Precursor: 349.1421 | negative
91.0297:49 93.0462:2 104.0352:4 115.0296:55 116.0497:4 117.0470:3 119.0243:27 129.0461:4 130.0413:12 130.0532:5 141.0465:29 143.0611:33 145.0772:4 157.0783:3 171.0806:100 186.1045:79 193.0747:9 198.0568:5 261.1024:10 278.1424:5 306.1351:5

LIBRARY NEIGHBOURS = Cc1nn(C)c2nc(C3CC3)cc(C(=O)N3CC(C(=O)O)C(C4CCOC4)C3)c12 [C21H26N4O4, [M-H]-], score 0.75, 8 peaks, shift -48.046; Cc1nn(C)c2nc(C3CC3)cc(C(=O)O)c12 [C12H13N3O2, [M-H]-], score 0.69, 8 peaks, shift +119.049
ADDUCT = [M-H]-
FORMULA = C18H18N6O2
FRAGMENTS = 306.1351 C17H16N5O-; 278.1424 C16H16N5-; 186.1045 C11H12N3-; 143.0611 C9H7N2-; 141.0465 C9H5N2-; 130.0532 C8H6N2-; 119.0243 C6H3N2O-; 91.0297 C5H3N2-
GROUPS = amide; pyridine; pyrazole
SMILES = Cc1nn(C)c2nc(C3CC3)cc(C(=O)Nc3cccc(C(N)=O)n3)c12
NAME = 6-{6-cyclopropyl-1,3-dimethyl-1H-pyrazolo[3,4-b]pyridine-4-amido}pyridine-2-carboxamide
INSTRUMENT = Bruker timsTOF Pro 2
COLLISION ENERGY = 60 eV
CCS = 190.7
